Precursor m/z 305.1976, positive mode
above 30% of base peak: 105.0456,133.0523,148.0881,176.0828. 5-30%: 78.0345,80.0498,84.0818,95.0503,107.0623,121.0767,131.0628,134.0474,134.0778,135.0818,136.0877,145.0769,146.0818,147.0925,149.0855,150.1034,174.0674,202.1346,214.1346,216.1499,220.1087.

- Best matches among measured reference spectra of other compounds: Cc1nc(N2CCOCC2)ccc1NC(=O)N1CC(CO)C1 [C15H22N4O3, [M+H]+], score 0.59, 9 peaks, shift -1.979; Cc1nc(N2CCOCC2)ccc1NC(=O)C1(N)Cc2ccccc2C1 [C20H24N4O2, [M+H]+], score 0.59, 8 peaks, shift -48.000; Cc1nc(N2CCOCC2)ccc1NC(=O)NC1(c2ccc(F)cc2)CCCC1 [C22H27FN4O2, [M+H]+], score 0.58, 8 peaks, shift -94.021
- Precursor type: [M+H]+
- Candidate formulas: C16H24N4O2 (+1.3 ppm), C11H25ClN8 (+4.1 ppm), C11H24F4N4O (+5.6 ppm), C14H23F3N4 (+9.3 ppm), C13H28N4O2S (-9.8 ppm); 12 CHNOPSFCl formulas within 10 ppm
- Formula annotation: C16H24N4O2
- Interpreted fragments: 176.0828 C9H10N3O+, 148.0881 C8H10N3+, 105.0456 C6H5N2+
- SMILES: Cc1nc(N2CCOCC2)ccc1NC(=O)C1(N)CCCC1
- MS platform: Bruker timsTOF Pro 2
- Which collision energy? 60 eV
- Collision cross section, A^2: 180.6
